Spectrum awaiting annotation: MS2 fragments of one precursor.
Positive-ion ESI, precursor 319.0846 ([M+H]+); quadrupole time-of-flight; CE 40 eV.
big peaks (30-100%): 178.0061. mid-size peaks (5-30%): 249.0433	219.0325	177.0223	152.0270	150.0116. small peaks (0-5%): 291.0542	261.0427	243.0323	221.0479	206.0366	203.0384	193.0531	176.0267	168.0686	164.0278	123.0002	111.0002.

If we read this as [M+H]+, the neutral should be 319.0846 - 1.0073 = 318.0773 Da.
Elemental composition C16H15ClN2O3 (+0.6 ppm, RDBE 10), picked from 76 formulas within 10 ppm.
What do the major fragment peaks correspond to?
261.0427 C13H10ClN2O2+, loss of C3H6O
249.0433 C12H10ClN2O2+, loss of C4H6O
219.0325 C11H8ClN2O+, loss of C5H8O2
178.0061 C9H5ClNO+, loss of C7H11NO2
177.0223 C9H6ClN2+, loss of C7H10O3
164.0278 C9H7ClN+, loss of C7H9NO3
152.0270 C8H7ClN+, loss of C8H9NO3
150.0116 C8H5ClN+, loss of C8H11NO3
111.0002 C6H4Cl+, loss of C10H12N2O3
Proposed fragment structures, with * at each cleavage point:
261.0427 *CCN(*)C(=O)c1c(-c2ccccc2Cl)noc1C
249.0433 *CN(*)C(=O)c1c(-c2ccccc2Cl)noc1C
178.0061 *c1onc(-c2ccccc2Cl)c1*
111.0002 *c1ccccc1Cl
Solution: 1-[3-(2-chlorophenyl)-5-methyl-1,2-oxazole-4-carbonyl]-6-oxa-1-azaspiro[3.3]heptane (C16H15ClN2O3), SMILES Cc1onc(-c2ccccc2Cl)c1C(=O)N1CCC12COC2.
